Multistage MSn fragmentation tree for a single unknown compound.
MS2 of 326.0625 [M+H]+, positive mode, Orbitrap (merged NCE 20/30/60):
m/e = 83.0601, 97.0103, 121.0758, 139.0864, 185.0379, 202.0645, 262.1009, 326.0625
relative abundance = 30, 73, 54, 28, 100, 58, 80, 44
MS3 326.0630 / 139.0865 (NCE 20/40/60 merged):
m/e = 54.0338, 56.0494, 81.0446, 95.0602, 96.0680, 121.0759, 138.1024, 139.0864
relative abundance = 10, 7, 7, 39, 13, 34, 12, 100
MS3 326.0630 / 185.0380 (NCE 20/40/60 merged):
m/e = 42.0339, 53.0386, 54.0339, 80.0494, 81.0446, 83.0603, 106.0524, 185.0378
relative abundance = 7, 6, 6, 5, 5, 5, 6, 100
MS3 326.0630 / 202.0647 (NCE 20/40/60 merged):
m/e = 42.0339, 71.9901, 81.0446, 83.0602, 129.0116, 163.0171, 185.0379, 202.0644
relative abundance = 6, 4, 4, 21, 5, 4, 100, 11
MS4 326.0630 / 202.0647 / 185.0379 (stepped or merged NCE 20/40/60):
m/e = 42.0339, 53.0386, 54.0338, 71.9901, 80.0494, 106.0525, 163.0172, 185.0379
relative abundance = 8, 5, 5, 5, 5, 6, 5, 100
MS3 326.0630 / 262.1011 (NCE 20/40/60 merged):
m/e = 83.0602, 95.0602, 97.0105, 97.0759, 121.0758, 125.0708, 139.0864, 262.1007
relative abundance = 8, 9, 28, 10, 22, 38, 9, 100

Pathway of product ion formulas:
C13H16N3O3S2+, minus C6H7NOS gives C7H9N2O2S+
C13H16N3O3S2+, minus C6H4OS gives C7H12N3O2S+, minus H3N gives C7H9N2O2S+
MolecularFormula: C13H15N3O3S2
Resolved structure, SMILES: Cn1ccnc1S(=O)(=O)C1CN(C(=O)Cc2ccsc2)C1
